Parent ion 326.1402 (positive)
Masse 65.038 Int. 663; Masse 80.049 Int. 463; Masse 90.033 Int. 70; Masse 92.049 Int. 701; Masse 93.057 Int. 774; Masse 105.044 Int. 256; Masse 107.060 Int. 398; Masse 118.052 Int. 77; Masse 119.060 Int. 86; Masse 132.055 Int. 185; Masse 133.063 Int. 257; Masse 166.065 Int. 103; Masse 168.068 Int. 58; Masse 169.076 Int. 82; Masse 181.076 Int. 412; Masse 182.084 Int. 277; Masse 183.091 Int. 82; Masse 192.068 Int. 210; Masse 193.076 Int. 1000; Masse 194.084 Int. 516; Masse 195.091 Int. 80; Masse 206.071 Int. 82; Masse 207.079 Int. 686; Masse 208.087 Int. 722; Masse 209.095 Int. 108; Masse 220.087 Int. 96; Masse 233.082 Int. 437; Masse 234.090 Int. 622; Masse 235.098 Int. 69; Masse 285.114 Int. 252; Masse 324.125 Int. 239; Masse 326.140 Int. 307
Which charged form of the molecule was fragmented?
[M+H]+
What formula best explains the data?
C20H15N5
Determine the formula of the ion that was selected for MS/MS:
C20H16N5+
For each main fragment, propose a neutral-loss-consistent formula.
208.087 C13H10N3+; 193.076 C13H9N2+; 93.057 C6H7N+
Functional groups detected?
aniline nitrogen; benzene ring; imidazole
Which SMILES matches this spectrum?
c1cc(Nc2nc3ccccc3[nH]2)cc(-c2nc3ccccc3[nH]2)c1
Instrument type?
Orbitrap ID-X
Energy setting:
NCE 75
